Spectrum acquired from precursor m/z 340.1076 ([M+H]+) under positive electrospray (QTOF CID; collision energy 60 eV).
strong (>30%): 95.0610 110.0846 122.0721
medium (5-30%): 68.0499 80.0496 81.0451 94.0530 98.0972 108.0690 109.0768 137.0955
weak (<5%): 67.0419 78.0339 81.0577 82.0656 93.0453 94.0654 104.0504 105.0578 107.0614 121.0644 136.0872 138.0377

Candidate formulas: C13H17N5O4S (+0.6 ppm), C13H14F5N3O2 (-0.9 ppm), C14H10FN9O (+3.2 ppm), C15H19Cl2N5 (-4.2 ppm); 71 CHNOPSFCl formulas within 10 ppm. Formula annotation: C13H17N5O4S. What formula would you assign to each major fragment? 122.0721 C6H8N3+; 108.0690 C6H8N2+; 95.0610 C5H7N2+; 81.0451 C4H5N2+; 80.0496 C5H6N+. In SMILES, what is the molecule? CN(C)c1ccc(NS(=O)(=O)c2cn(C)c(=O)n(C)c2=O)cn1.
